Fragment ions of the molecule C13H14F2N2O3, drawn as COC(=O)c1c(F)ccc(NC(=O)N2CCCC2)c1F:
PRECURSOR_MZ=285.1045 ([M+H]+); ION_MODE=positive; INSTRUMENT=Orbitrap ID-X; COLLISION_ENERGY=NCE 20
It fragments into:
55.0542/4 [C4H7+] 70.0650/7 [C4H8N+] 72.0807/36 [C4H10N+] 98.0600/42 [C5H8NO+] 182.0048/15 [C8H2F2NO2+] 253.0783/76 [C12H11F2N2O2+] 265.0984/6 [C13H14FN2O3+] 271.0888/100 [C12H13F2N2O3+] 285.1046/60 [C13H15F2N2O3+]
